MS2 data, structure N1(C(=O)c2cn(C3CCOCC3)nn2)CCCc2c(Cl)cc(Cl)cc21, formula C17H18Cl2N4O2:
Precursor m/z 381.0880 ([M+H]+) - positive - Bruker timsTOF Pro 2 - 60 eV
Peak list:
85.0655; 67%
96.0201; 100%
143.0734; 51%
156.0812; 35%
207.0451; 61%
218.0378; 72%
233.0483; 49%
234.0557; 38%
